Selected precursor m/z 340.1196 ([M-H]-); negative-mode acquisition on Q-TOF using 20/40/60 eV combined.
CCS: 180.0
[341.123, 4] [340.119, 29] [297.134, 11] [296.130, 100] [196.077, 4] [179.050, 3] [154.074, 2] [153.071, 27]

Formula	C19H19NO5
Precursor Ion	C19H18NO5-
Fragments	296.130 C18H18NO3-, 196.077 C13H10NO-, 153.071 C12H9-
Neutral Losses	CO2 (carbon dioxide) to 296.130
Smiles	O=C(O)c1ccccc1-c1ccccc1C(=O)NCC1COCCO1
Name	2'-{[(1,4-dioxan-2-yl)methyl]carbamoyl}-[1,1'-biphenyl]-2-carboxylic acid
